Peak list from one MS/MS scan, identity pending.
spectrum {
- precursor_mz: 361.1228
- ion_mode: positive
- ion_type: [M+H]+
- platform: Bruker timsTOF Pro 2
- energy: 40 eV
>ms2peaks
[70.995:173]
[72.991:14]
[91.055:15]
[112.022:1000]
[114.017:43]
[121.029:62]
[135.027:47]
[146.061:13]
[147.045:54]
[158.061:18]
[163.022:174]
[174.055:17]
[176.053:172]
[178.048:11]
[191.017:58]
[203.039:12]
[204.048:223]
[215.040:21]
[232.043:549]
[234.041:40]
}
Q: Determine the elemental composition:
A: C18H20N2O4S
Q: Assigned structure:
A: C1C(C(=O)O)CCCN1C(=O)c1cccc(OCc2csc(C)n2)c1
Q: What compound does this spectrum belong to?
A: 1-{3-[(2-methyl-1,3-thiazol-4-yl)methoxy]benzoyl}piperidine-3-carboxylic acid
